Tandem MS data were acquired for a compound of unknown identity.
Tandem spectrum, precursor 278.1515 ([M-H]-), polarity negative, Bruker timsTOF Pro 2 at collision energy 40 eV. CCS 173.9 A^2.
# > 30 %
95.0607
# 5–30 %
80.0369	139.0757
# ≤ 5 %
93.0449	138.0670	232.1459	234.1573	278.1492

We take [M-H]-, so the intact neutral weighs 278.1515 + 1.0073 = 279.1588 Da.
formula_candidates=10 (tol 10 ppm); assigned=C14H21N3O3; error=+1.7 ppm; rdbe=6
Candidate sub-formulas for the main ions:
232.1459 C13H18N3O-, loss of formic acid (or H2O + CO) (CH2O2)
139.0757 C8H11O2-, loss of C6H9N3O
95.0607 C5H7N2-, loss of C9H13NO3
Substructures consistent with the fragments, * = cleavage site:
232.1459 *C1(NC(=O)c2cnn(C)c2C)CCCCCC1
139.0757 *C1(C(=O)O)CCCCCC1
95.0607 *c1cnn(C)c1C
Record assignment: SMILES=Cc1c(C(=O)NC2(C(=O)O)CCCCCC2)cnn1C; formula=C14H21N3O3
